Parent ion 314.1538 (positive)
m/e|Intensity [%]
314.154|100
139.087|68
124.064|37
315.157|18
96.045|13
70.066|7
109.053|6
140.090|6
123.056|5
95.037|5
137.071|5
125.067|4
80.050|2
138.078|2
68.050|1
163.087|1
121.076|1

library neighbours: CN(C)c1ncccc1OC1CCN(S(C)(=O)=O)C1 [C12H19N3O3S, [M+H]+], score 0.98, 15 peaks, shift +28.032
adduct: [M+H]+
neutral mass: 313.1460
formula: C14H23N3O3S
fragments: 139.087 C7H11N2O+, 124.064 C6H8N2O+, 109.053 C6H7NO+, 96.045 C5H6NO+, 70.066 C4H8N+
smiles: CCCS(=O)(=O)N1CCC(Oc2cccnc2N(C)C)C1
instrument: Bruker timsTOF Pro 2
collision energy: 20/40/60 eV combined
ccs: 165.3
